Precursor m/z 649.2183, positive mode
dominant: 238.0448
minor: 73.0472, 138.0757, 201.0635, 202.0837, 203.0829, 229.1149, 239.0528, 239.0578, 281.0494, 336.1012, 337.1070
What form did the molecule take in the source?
[2M+Na]+
What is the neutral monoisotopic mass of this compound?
313.1150
Q: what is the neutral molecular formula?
C13H14F3N5O
Structure, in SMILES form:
Cc1nnnn1CC(=O)N(C)Cc1cccc(C(F)(F)F)c1
Instrument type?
Bruker timsTOF Pro 2
Energy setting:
60 eV
Collision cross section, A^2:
236.5
